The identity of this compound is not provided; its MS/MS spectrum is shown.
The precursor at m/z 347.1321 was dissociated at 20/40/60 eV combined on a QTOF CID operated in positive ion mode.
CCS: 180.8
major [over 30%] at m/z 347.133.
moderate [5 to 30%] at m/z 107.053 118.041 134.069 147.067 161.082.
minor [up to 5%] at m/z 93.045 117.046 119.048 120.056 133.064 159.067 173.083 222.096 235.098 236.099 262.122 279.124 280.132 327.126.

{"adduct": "[M+H]+", "neutral_mass": "346.1241", "formula": "C17H16F2N4O2", "groups": "aniline nitrogen; benzene ring; morpholine; pyrimidine", "smiles": "FC(F)Oc1ccc(C2CN(c3ncnc4[nH]ccc34)CCO2)cc1", "name": "2-[4-(difluoromethoxy)phenyl]-4-{7H-pyrrolo[2,3-d]pyrimidin-4-yl}morpholine"}
